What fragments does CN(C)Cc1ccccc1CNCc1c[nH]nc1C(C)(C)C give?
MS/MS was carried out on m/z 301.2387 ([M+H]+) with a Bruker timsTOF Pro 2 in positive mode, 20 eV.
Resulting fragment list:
BIG PEAKS, above 30% of base peak at m/z 137.108 / 165.139 / 148.113 / 301.239.
MID-SIZE PEAKS, 5-30% at m/z 120.082.
SMALL PEAKS, below 5% at m/z 122.084 / 256.182.
